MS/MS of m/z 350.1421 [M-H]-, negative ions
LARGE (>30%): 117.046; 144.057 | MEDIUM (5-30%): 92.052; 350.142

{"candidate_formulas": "C19H18FN5O (-0.5 ppm), C9H24F3N7S2 (+2.0 ppm), C13H23ClFN5O3 (+5.8 ppm), C19H21N5S (-6.8 ppm); 50 CHNOPSFCl formulas within 10 ppm", "formula": "C19H18FN5O", "fragments": "144.057 C8H6N3-, 117.046 C7H5N2-", "smiles": "O=C(Nc1c(F)cccc1N1CCCC1)c1ncn(-c2ccccc2)n1", "instrument": "Bruker timsTOF Pro 2", "collision_energy": "stepped 20/40/60 eV", "ccs": "190.5"}
